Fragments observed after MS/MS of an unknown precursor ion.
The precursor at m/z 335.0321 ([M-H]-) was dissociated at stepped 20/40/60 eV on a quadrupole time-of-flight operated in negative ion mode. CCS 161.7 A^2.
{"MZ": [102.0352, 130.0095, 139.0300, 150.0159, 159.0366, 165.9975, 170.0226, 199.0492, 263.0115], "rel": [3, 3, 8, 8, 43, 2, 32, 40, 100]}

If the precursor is [M-H]-, then M = 335.0321 + 1.0073 = 336.0394 Da.
Formula: C12H11F3N2O4S, +0.6 ppm, RDBE 7 (one of 124 candidates at 10 ppm).
Subformula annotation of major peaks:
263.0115 C9H6F3N2O2S-, loss of C3H4O2
170.0226 C8H3F3N-, loss of C4H7NO4S
150.0159 C8H2F2N-, loss of C4H8FNO4S
Fragment-to-structure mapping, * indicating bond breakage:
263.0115 *N(C)S(=O)(=O)c1ccc(C(F)(F)F)c(C#N)c1
170.0226 *c1ccc(C(F)(F)F)c(C#N)c1
The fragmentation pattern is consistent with CN(CCC(=O)O)S(=O)(=O)c1ccc(C(F)(F)F)c(C#N)c1, formula C12H11F3N2O4S.
